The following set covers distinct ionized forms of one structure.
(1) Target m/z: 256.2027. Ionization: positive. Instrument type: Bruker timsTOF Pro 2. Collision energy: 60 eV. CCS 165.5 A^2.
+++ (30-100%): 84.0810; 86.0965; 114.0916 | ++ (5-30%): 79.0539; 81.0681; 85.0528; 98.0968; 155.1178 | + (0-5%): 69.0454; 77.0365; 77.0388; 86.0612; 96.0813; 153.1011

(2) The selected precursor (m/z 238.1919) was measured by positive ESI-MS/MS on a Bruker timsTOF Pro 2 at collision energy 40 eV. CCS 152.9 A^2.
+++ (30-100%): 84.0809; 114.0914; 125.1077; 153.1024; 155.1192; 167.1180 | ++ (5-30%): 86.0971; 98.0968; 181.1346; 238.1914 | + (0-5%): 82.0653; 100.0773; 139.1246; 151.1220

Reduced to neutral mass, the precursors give 255.1954 from 256.2027 as [M+H]+; 255.1952 from 238.1919 as [M+H-H2O]+.
Q: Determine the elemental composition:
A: C13H25N3O2
Q: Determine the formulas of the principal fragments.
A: from the [M+H]+ precursor, 114.0916 C6H12NO+; 98.0968 C6H12N+; 86.0965 C5H12N+; 84.0810 C5H10N+; 79.0539 C6H7+
Q: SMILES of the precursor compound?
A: NCC1CCCCN1C(=O)C1CN(CC)CCO1
